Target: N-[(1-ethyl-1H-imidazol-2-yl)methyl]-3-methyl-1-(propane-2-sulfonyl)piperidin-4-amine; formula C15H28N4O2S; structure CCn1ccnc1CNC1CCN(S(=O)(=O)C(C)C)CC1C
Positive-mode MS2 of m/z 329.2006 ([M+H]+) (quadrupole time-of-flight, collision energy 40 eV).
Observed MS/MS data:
m/z, height, label
81.0447, 17, C4H5N2+
97.0760, 10, C5H9N2+
98.0968, 3, C6H12N+
109.0763, 100, C6H9N2+
CCS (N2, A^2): 173.0
